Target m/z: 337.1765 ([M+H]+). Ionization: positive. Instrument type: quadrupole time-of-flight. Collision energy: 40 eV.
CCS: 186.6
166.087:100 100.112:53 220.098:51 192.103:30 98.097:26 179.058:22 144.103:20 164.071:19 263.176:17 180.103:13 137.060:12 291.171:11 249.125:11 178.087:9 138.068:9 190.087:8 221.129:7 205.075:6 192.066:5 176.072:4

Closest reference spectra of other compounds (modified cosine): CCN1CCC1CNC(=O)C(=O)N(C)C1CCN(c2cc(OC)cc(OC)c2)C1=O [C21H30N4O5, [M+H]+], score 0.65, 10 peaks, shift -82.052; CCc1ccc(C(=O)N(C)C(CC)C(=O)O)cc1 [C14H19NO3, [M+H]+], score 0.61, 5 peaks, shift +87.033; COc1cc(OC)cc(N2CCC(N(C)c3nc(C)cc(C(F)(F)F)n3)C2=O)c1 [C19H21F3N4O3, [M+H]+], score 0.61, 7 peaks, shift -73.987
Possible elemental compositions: C16H30FO2PS (+1.2 ppm), C17H24N2O5 (+2.1 ppm), C17H33ClS2 (-5.9 ppm), C17H25ClN4O (-7.3 ppm); 39 CHNOPSFCl formulas within 10 ppm
Anyone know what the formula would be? C17H24N2O5
Fragmentation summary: 263.176 C15H23N2O2+; 220.098 C12H14NO3+; 192.103 C11H14NO2+; 166.087 C9H12NO2+; 164.071 C9H10NO2+; 144.103 C7H14NO2+; 100.112 C6H14N+; 98.097 C6H12N+
Which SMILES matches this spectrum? CCCN(CC(=O)O)C1CCN(c2cc(OC)cc(OC)c2)C1=O
